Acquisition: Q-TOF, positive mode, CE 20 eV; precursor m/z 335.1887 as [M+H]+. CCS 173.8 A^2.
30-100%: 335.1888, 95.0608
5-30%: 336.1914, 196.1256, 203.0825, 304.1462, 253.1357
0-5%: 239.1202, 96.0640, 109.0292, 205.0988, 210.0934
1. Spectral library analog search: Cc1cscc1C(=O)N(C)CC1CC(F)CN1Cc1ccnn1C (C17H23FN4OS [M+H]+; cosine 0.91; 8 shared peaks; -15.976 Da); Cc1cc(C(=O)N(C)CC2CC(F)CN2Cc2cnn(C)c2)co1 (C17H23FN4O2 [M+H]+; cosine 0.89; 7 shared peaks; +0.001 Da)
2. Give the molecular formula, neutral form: C17H23FN4O2
3. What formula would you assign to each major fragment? 304.1462 C16H19FN3O2+, 253.1357 C13H18FN2O2+, 203.0825 C11H11N2O2+, 196.1256 C10H15FN3+, 95.0608 C5H7N2+
4. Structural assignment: Cc1occc1C(=O)N(C)CC1CC(F)CN1Cc1ccnn1C
